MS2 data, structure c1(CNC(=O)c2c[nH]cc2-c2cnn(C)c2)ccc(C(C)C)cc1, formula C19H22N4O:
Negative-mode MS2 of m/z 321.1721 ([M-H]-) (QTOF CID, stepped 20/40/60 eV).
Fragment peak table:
Major (30-100%) at m/z 321.1725 [C19H21N4O-] 146.0725 [C8H8N3-] 131.0491.
Moderate (5-30%) at m/z 104.0384 [C6H4N2-].
Minor (0-5%) at m/z 130.0408 [C7H4N3-].
